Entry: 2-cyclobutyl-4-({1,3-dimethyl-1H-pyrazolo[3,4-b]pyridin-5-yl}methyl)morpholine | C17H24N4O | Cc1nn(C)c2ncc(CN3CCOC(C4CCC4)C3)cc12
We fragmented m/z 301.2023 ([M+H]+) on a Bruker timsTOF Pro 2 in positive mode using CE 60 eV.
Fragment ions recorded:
Faint, <5% | 79.0551 91.0422 104.0499 105.0450 105.0571 116.0506 134.0739
Moderate, 5-30% | 77.0397 92.0503 106.0657 118.0538 131.0617 132.0683 133.0765 144.0561 145.0639 159.0801
Intense, >30% | 160.0876
